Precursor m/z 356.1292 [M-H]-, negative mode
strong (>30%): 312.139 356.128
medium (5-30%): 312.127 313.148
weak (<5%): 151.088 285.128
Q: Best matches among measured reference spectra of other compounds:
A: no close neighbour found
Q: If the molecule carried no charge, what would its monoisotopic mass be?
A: 357.1358
Q: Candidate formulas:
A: C11H19F4N7S (+1.7 ppm), C15H23N3O5S (+1.8 ppm), C10H21ClF5N5O (+2.8 ppm), C13H17F6N5 (-6.5 ppm); 72 CHNOPSFCl formulas within 10 ppm
Q: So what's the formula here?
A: C15H23N3O5S
Q: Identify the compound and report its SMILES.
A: O=C(O)CC1CCCCN1S(=O)(=O)c1cnn(C2CCOCC2)c1
Q: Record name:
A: 2-(1-{[1-(oxan-4-yl)-1H-pyrazol-4-yl]sulfonyl}piperidin-2-yl)acetic acid
Q: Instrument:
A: Bruker timsTOF Pro 2
Q: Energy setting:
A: 20 eV
Q: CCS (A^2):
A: 188.3
